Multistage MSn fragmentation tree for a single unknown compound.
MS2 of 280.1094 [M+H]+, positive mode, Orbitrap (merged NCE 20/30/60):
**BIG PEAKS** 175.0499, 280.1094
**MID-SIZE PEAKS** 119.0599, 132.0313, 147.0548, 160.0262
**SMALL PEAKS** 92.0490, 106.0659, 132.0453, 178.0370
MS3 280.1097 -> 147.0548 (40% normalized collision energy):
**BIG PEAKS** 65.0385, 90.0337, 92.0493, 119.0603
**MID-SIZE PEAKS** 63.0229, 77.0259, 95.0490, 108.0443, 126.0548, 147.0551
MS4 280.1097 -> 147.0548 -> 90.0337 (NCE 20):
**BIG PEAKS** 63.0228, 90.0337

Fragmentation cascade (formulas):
C13H15FN3O3+ -(C5H8FNO2)-> C8H7N2O+ -(C2H3NO)-> C6H4N+
{"formula": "C13H14FN3O3", "smiles": "COc1cccc2c(C(=O)N3CC(F)(CO)C3)cnn12", "name": "(3-fluoro-1-{7-methoxypyrazolo[1,5-a]pyridine-3-carbonyl}azetidin-3-yl)methanol"}
